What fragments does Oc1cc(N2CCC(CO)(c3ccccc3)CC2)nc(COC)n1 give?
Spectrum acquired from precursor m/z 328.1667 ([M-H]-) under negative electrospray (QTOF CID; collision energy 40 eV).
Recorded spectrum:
(154.0632 31) [C6H8N3O2-];(166.0617 74) [C7H8N3O2-]
(168.0771 174) [C7H10N3O2-];(180.0764 32) [C8H10N3O2-]
(267.1387 21);(268.1456 142) [C16H18N3O-]
(298.1563 999) [C17H20N3O2-]
